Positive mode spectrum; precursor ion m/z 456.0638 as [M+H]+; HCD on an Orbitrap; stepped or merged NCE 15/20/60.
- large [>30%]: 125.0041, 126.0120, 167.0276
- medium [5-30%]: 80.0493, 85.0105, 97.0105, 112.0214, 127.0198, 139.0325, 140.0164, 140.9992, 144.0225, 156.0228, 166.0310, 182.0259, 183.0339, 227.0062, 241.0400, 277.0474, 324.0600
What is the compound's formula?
C16H17N5O7S2
Which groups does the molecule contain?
carboxylic acid, ester, amide, lactam, thioether, thiazole
Molecular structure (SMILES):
CON=C(C(=O)NC1C(=O)N2C(C(=O)O)=C(COC(C)=O)CSC12)c1csc(N)n1
Name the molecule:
cefotaxime
